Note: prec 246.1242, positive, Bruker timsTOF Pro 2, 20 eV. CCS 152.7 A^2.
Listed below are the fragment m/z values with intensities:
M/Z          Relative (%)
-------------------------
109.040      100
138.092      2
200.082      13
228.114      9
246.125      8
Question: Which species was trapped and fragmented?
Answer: [M+H]+
Question: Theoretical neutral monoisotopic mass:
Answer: 245.1164
Question: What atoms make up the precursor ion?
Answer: C13H16N3O2+
Question: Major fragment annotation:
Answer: 228.114 C13H14N3O+, 200.082 C11H10N3O+, 109.040 C5H5N2O+
Question: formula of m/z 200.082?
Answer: C11H10N3O+
Question: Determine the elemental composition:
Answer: C13H15N3O2
Question: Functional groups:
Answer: amide, benzene ring, pyrazole
Question: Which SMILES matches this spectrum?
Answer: CCOc1ccccc1NC(=O)c1cc(C)n[nH]1
